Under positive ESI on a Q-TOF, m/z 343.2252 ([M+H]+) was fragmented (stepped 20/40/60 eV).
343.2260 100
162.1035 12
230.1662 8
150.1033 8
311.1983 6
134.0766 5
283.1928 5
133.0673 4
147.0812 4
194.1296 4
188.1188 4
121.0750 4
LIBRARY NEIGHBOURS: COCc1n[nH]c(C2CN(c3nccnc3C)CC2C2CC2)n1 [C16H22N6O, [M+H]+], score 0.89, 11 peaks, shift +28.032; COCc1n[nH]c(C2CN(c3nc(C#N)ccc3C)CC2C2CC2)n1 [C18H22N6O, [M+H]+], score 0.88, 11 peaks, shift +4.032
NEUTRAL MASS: 342.2168
FORMULA: C18H26N6O
FRAGMENTS: 311.1983 C17H23N6+; 230.1662 C14H20N3+; 194.1296 C10H16N3O+; 188.1188 C11H14N3+; 162.1035 C9H12N3+; 150.1033 C8H12N3+; 121.0750 C7H9N2+
GROUPS: methoxy, pyrrolidine
SMILES: COCc1n[nH]c(C2CN(c3nccnc3C(C)C)CC2C2CC2)n1
NAME: 2-[(3R,4R)-3-cyclopropyl-4-[3-(methoxymethyl)-1H-1,2,4-triazol-5-yl]pyrrolidin-1-yl]-3-(propan-2-yl)pyrazine
